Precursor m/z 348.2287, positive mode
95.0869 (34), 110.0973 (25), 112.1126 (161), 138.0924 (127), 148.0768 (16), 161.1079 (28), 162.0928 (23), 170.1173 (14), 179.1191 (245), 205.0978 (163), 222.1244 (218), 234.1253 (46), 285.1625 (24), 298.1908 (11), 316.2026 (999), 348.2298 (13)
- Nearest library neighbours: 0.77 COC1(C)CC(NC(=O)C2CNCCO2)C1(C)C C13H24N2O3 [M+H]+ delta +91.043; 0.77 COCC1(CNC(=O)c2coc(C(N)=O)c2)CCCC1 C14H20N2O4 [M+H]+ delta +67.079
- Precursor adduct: [M+H]+
- Molecular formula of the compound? C19H29N3O3
- Interpreted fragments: 316.2026 C18H26N3O2+, 234.1253 C12H16N3O2+, 222.1244 C11H16N3O2+, 205.0978 C11H13N2O2+, 179.1191 C10H15N2O+, 138.0924 C8H12NO+, 112.1126 C7H14N+, 95.0869 C7H11+
- What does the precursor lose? CH4O (methanol) to 316.2026
- Can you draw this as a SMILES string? CNC(=O)c1cccc(CCNC(=O)N2CCCC(C)(OC)CC2)c1
- What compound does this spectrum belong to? 4-methoxy-4-methyl-N-{2-[3-(methylcarbamoyl)phenyl]ethyl}azepane-1-carboxamide
- MS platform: Bruker timsTOF Pro 2
- CE: 20 eV
- CCS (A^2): 270.6
